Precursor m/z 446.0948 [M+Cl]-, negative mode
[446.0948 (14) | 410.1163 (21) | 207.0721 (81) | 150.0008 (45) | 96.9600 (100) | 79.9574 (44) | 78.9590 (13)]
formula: C21H21N3O4S
name: N-[4-({[5-(2H-1,3-BENZODIOXOL-5-YL)-1,3,4-OXADIAZOL-2-YL]METHYL}SULFANYL)PHENYL]PENTANAMIDE
smiles: CCCCC(=O)Nc1ccc(SCc2nnc(-c3ccc4c(c3)OCO4)o2)cc1
instrument: Orbitrap ID-X, MSn scans merged into one pseudo-MS2
collision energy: merged NCE 15/20/40/60
